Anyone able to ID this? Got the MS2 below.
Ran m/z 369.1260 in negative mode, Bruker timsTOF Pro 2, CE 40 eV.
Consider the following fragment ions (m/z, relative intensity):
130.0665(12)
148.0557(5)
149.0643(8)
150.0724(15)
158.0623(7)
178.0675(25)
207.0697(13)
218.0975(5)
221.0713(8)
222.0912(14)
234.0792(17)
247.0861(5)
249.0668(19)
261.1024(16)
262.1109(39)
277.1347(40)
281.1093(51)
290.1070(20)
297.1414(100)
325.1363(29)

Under [M-H]-, neutral M equals 369.1260 + 1.0073 = 370.1333 Da.
We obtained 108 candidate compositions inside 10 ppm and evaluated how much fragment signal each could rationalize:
C11H21F2N6O4P +0.8 ppm, 90%
C20H19FN2O4 +1.1 ppm, 100%
C10H17F3N8O4 +2.1 ppm, 92%
C14H23N6O2PS -2.2 ppm, 96%
C12H23FN4O6S +2.8 ppm, 92%
In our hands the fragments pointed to C20H19FN2O4: +1.1 ppm, RDBE 12.
MS2 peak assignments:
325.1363 C19H18FN2O2-, loss of carbon dioxide (CO2)
297.1414 C18H18FN2O-, loss of C2O3
281.1093 C17H14FN2O-, loss of C3H4O3
277.1347 C18H17N2O-, loss of C2HFO3
178.0675 C10H9FNO-, loss of C10H9NO3
Fragment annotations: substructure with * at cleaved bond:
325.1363 *c1ccc(CN(C)C(=O)c2cc(N3CCCC3=O)ccc2F)cc1
178.0675 *c1cc(N2CCCC2=O)ccc1F
The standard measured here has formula C20H19FN2O4 and structure Fc1ccc(N2CCCC2=O)cc1C(=O)N(C)Cc1ccc(C(=O)O)cc1.
